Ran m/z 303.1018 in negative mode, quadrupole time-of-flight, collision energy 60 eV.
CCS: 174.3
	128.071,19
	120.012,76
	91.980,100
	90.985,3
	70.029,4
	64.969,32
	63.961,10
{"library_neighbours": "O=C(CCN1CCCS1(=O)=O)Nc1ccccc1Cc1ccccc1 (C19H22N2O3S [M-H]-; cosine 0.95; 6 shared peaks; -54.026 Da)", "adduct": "[M-H]-", "neutral_mass": "304.1093", "formula": "C12H20N2O5S", "precursor_ion": "C12H19N2O5S-", "rdbe": "4", "smiles": "CC1(C(=O)O)CCN(C(=O)CCN2CCCS2(=O)=O)C1"}
